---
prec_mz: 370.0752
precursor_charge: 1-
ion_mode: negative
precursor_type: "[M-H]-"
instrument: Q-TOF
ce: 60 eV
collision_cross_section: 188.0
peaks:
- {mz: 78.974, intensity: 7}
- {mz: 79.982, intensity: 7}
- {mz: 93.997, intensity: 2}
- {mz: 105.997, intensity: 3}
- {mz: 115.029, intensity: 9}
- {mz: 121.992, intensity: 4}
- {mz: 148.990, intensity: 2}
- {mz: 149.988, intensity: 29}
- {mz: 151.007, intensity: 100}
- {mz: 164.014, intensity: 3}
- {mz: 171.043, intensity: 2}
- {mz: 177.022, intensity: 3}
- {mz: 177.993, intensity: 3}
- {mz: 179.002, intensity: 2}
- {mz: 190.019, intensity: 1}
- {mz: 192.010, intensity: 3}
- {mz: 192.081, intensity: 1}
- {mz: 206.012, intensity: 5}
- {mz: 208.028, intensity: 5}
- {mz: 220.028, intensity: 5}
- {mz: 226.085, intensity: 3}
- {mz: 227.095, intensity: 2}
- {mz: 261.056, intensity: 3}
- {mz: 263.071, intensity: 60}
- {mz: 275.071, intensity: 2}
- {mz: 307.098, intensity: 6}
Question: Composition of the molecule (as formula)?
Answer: C14H18ClN5O3S
Question: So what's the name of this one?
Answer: 2-[4-(5-chloro-1H-indazole-3-carbonyl)piperazin-1-yl]ethane-1-sulfonamide
Question: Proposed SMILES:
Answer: Clc1ccc2[nH]nc(C(=O)N3CCN(CCS(N)(=O)=O)CC3)c2c1
